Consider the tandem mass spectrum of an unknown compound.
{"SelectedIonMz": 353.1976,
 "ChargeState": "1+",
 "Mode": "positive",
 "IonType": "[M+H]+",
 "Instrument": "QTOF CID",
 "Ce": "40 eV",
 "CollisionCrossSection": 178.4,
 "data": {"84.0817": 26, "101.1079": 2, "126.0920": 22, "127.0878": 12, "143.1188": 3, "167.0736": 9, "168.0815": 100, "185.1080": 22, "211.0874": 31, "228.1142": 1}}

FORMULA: C20H24N4O2
NAME: 3-(1-acetylpiperidin-4-yl)-1-{[3-(pyridin-3-yl)phenyl]methyl}urea
SMILES: C(=O)(NCc1cccc(-c2cccnc2)c1)NC1CCN(C(C)=O)CC1
